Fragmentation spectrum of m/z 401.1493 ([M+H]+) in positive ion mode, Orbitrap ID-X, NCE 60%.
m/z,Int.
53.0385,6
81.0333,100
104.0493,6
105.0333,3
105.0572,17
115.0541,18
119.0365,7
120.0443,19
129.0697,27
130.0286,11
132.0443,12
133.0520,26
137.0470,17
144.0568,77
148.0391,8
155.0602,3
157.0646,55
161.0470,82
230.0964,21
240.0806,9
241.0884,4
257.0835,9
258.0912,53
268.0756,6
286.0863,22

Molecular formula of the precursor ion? C24H21N2O4+
Exercise: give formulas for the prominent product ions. 286.0863 C19H12NO2+; 258.0912 C18H12NO+; 161.0470 C9H7NO2+; 157.0646 C11H9O+; 144.0568 C10H8O+; 133.0520 C8H7NO+; 129.0697 C10H9+; 81.0333 C5H5O+
Assigned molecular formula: C24H20N2O4
How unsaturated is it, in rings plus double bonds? 16
Which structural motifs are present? amide, benzene ring, furan
SMILES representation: c1ccc(CNC(=O)c2ccccc2NC(=O)COc2ccc3ccccc3c2)o1
